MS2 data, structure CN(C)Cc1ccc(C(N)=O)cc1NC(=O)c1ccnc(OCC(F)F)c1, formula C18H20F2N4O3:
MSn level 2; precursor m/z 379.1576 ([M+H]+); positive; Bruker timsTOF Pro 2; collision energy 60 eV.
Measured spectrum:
large	83.0294; 131.0306; 147.0559; 158.0417 [C7H6F2NO+]; 186.0371 [C8H6F2NO2+]
medium	103.0358; 154.0658; 175.0508; 181.0770; 197.0717; 198.0795; 226.0742
